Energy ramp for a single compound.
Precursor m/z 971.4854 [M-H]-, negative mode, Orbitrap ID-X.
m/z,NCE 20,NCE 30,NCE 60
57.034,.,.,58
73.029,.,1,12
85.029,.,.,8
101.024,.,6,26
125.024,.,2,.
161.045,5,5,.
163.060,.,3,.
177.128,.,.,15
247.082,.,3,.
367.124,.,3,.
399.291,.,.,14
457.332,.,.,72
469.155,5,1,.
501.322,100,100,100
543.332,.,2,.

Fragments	501.322 C30H45O6-; 457.332 C29H45O4-; 101.024 C4H5O3-; 73.029 C3H5O2-; 57.034 C3H5O-
Formula	C48H76O20
Class	Steroids and steroid derivatives
Np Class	Terpenoids; Triterpenoids
Smiles	C=C(C)C1CCC2(C(=O)OC3OC(COC4OC(CO)C(OC5OC(C)C(O)C(O)C5O)C(O)C4O)C(O)C(O)C3O)CCC3(C)C(CC(O)C4C5(C)C(CC(=O)O)OC(C)(C)C5CCC43C)C12
Name	Isochiisanoside
